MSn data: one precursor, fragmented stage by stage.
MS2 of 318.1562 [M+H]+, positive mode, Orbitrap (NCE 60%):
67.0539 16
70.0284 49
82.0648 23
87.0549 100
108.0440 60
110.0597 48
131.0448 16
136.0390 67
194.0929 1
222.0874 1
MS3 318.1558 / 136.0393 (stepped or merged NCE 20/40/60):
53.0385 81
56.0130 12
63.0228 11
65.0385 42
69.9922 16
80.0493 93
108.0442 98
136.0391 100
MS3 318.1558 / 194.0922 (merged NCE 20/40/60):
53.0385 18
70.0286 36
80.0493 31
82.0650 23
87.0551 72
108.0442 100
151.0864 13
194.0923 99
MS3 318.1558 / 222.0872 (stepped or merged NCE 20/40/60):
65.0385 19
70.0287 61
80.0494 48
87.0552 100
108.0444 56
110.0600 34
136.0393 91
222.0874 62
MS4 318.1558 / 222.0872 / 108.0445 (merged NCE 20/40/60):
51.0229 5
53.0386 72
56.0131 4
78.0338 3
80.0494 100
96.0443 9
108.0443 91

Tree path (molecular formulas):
C15H20N5O3+, minus C8H14N4O gives C7H6NO2+
C15H20N5O3+, minus C6H8N2O gives C9H12N3O2+
C15H20N5O3+, minus C5H8N2 gives C10H12N3O3+, minus C4H6N2O2 gives C6H6NO+
{"formula": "C15H19N5O3", "smiles": "Cc1cc(C)n(C(CNC(=O)N2CCNC2=O)c2ccco2)n1"}
